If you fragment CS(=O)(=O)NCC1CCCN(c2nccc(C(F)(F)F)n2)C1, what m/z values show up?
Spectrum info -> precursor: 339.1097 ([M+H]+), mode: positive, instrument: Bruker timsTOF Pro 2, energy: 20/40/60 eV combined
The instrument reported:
strong (>30%): 339.110 [C12H18F3N4O2S+] 190.059 [C7H7F3N3+]
medium (5-30%): 176.044 [C6H5F3N3+] 244.106 [C11H13F3N3+] 202.059 [C8H7F3N3+] 216.075 [C9H9F3N3+]
weak (<5%): 129.026 [C5H3F2N2+] 228.075 [C10H9F3N3+]
